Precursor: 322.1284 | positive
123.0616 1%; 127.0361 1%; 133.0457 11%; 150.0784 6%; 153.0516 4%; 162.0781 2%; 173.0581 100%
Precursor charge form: [M+H]+
So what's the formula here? C15H14F3N5
Any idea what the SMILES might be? Cc1cc(C(F)(F)F)ccc1CNc1ncnc2c1ncn2C
Instrument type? Bruker timsTOF Pro 2
Which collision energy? 40 eV
Collision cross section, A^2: 169.6
